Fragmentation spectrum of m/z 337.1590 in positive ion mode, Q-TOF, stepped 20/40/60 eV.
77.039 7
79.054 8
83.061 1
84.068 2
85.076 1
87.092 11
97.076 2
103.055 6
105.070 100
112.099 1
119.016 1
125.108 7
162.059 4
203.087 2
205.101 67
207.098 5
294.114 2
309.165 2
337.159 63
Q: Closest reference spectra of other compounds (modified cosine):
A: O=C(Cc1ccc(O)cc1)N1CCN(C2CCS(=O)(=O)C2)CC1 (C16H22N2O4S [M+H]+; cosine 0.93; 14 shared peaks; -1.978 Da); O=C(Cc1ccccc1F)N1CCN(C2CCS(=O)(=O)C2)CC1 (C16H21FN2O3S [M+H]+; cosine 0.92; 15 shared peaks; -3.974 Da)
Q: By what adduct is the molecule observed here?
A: [M+H]+
Q: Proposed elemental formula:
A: C17H24N2O3S
Q: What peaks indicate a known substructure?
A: 77.039 = phenyl
Q: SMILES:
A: Cc1ccccc1CC(=O)N1CCN(C2CCS(=O)(=O)C2)CC1
